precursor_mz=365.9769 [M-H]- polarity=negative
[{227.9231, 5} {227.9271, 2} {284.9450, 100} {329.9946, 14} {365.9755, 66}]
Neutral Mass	366.9835
Formula	C13H11BrClN5O
Precursor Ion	C13H10BrClN5O-
Fragments	284.9450 C10H7BrClN2O-; 227.9231 C8H4BrClN-
Smiles	CN(Cc1nnc[nH]1)C(=O)c1[nH]c2ccc(Br)cc2c1Cl
Name	5-bromo-3-chloro-N-methyl-N-[(4H-1,2,4-triazol-3-yl)methyl]-1H-indole-2-carboxamide
Instrument	Bruker timsTOF Pro 2
Collision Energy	20 eV
Ccs	169.5
